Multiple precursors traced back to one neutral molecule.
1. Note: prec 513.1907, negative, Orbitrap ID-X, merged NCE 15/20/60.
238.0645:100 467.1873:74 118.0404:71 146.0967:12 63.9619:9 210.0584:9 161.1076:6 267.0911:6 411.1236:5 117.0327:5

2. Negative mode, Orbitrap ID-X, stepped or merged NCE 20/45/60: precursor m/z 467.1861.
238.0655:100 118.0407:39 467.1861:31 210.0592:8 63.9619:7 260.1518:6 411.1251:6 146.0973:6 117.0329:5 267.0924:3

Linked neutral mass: 468.1925 from 513.1907 as [M+HCOO]-; 468.1934 from 467.1861 as [M-H]-
{"formula": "C23H28N6O3S", "fragments": "from the [M+HCOO]- precursor, 238.0645 C10H12N3O2S-, 161.1076 C10H13N2-, 146.0967 C10H12N-, 118.0404 C6H4N3-, 63.9619 O2S-", "smiles": "CCC(C)n1nnc2cc(S(=O)(=O)N(C)CC(=O)NCCc3c[nH]c4ccccc34)ccc21"}
